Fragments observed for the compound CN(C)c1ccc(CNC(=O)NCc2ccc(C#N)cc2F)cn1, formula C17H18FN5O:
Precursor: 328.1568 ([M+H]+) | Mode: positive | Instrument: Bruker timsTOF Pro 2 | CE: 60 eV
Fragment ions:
79.042   3,
93.057   16,
94.065   13,
105.045   3,
107.061   4,
108.069   3,
109.077   6,
120.068   3,
121.076   100,
123.092   4,
133.040   3,
134.048   15,
135.056   32,
135.092   8,
152.119   5,
162.067   8,
163.075   17,
176.082   16,
178.098   33
Ion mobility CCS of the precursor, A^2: 168.7
